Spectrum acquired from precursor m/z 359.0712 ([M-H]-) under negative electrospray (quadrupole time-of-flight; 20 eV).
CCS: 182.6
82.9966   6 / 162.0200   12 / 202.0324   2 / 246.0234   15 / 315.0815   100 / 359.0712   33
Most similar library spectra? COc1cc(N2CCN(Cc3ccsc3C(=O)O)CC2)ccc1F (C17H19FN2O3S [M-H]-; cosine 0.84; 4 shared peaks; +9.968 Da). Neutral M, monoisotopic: 360.0780. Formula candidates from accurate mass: C9H18ClFN6O4S (+0.5 ppm), C17H16N2O5S (+1.3 ppm), C18H18ClN2O2P (-2.7 ppm), C16H15F3O6 (-10.0 ppm); 137 CHNOPSFCl formulas within 10 ppm. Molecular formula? C17H16N2O5S. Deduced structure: O=C(Nc1cccc(C(=O)N2CCOCC2C(=O)O)c1)c1cccs1.
